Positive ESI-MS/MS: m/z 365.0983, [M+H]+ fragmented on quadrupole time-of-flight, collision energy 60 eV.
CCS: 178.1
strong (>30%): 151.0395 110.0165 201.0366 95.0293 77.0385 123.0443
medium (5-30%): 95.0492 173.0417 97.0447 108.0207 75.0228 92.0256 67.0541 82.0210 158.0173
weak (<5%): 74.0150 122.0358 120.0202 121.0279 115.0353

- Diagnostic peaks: 77.0385 = phenyl
- Give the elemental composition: C14H18F2N2O5S
- Structure, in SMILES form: COc1ccc(C(=O)N2CCN(S(C)(=O)=O)CC2)cc1OC(F)F
